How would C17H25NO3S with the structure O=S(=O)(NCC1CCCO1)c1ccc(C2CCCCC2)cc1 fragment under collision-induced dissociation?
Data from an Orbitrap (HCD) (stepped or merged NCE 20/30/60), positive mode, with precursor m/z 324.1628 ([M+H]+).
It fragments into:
55.0540 (45) (C4H7+)
56.0492 (146) (C3H6N+)
57.0696 (52) (C4H9+)
67.0539 (217) (C5H7+)
71.0488 (43) (C4H7O+)
79.0539 (46) (C6H7+)
81.0695 (54) (C6H9+)
84.0804 (1000) (C5H10N+)
85.0644 (247) (C5H9O+)
91.0539 (557) (C7H7+)
105.0695 (103) (C8H9+)
117.0695 (154) (C9H9+)
131.0852 (73) (C10H11+)
177.1272 (58)
207.0837 (92) (C12H15OS+)
223.0787 (324) (C12H15O2S+)
236.1104 (70) (C13H18NOS+)
240.1051 (162) (C12H18NO2S+)
324.1624 (323) (C17H26NO3S+)
